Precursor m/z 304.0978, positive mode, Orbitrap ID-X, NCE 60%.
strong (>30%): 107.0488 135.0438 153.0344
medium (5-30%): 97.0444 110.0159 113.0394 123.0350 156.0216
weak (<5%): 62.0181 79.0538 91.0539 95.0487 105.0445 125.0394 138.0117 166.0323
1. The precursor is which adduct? [M+H]+
2. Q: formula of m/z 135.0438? C8H7O2+
3. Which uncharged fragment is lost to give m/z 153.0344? C8H9NO2
4. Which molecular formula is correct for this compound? C16H14FNO4
5. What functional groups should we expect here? carboxylic acid, amide, methoxy, benzene ring, aryl fluoride
6. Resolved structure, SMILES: c1(C(=O)NCc2ccc(C(=O)O)cc2)cc(F)ccc1OC
